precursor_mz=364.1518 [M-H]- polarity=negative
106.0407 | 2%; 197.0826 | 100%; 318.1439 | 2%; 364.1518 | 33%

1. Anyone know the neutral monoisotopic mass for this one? 365.1600
2. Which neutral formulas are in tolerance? C23H21F2NO (-0.1 ppm), C18H19N7O2 (-2.6 ppm), C26H20FN (+3.0 ppm), C20H22F3NO2 (-3.3 ppm), C10H26ClF2N7OS (+4.0 ppm); 35 CHNOPSFCl formulas within 5 ppm
3. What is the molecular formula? C18H19N7O2
4. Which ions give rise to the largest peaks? 197.0826 C11H9N4-
5. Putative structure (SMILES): COC(C(=O)Nc1[nH]nc2c1c(-c1ccccc1)nn2C)c1cnn(C)c1
6. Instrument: Orbitrap ID-X
7. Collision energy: 20% (normalized)
